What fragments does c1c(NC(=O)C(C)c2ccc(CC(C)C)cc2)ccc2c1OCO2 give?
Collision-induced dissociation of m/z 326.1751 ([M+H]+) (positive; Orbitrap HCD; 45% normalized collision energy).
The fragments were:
[161.132, 100]  [138.055, 52]  [119.085, 13]  [108.044, 47]  [105.070, 11]  [91.054, 2]  [80.049, 9]  [57.070, 6]
